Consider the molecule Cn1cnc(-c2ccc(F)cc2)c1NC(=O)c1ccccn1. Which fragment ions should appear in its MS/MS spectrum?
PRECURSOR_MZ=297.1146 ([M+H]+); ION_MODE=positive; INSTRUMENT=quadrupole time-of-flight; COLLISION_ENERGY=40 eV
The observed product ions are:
strong (>30%): 218.0728 [C11H9FN3O+]
medium (5-30%): 80.0509 149.0593 150.0357 177.0463 191.0619
weak (<5%): 78.0351 135.0488 176.0386 191.0844 203.0494
